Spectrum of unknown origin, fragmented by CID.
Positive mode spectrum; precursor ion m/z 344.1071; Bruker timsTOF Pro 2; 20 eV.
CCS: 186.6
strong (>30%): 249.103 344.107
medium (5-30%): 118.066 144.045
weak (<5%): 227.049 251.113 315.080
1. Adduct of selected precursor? [M+H]+
2. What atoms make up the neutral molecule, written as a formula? C17H17N3O3S
3. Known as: N-[4-methyl-3-(methylsulfamoyl)phenyl]-1H-indole-5-carboxamide
4. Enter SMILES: CNS(=O)(=O)c1cc(NC(=O)c2ccc3[nH]ccc3c2)ccc1C
